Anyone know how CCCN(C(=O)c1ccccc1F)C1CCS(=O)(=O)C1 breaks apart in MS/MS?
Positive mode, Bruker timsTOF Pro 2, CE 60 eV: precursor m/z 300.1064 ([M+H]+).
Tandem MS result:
[74.016,9]  [75.023,18]  [95.030,100]  [123.026,92]
CCS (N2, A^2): 161.1
